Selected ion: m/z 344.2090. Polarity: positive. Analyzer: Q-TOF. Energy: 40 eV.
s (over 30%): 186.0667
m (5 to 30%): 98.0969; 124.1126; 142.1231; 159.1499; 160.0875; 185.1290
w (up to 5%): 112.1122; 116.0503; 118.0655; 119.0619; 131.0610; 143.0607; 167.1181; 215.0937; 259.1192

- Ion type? [M+H]+
- Possible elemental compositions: C12H31Cl2N7 (-0.2 ppm), C9H27FN9O2P (+2.3 ppm), C18H25N5O2 (+2.6 ppm); 28 CHNOPSFCl formulas within 10 ppm
- Identify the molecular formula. C18H25N5O2
- Calculate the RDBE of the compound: 9
- Moieties: alcohol, tertiary amine, urea, benzene ring, piperidine, pyrazole
- Enter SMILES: O=C(NCC(O)CN1CCCCC1)Nc1ccn(-c2ccccc2)n1
- Library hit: 1-[2-hydroxy-3-(piperidin-1-yl)propyl]-3-(1-phenyl-1H-pyrazol-3-yl)urea
